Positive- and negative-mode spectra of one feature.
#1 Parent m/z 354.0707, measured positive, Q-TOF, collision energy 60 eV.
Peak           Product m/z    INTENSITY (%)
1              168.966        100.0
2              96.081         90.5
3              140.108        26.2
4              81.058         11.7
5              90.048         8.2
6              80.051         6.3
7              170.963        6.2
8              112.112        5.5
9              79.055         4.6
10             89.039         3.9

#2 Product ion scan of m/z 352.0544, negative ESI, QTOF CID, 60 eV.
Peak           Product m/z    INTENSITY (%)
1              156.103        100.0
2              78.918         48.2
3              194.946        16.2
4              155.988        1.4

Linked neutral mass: 353.0634 from 354.0707 as [M+H]+, 353.0617 from 352.0544 as [M-H]-
1. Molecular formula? C16H20BrNO3
2. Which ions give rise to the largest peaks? from the [M-H]- precursor, 194.946 C8H4BrO-; 156.103 C8H14NO2-; 78.918 Br-
3. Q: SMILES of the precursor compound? O=C(O)CCC1CCCN(C(=O)Cc2ccc(Br)cc2)C1
